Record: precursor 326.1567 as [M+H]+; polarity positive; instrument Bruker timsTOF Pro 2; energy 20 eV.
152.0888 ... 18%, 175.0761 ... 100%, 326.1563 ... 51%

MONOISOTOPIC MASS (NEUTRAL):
325.1489
Proposed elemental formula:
C17H21F2NO3
Assign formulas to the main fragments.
152.0888 C6H12F2NO+
Functional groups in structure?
amide; phenol; alcohol; benzene ring; piperidine
Canonical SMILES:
O=C(c1ccc2c(c1O)CCCC2)N1CCC(F)(F)C(CO)C1
Name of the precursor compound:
2-[4,4-difluoro-3-(hydroxymethyl)piperidine-1-carbonyl]-5,6,7,8-tetrahydronaphthalen-1-ol
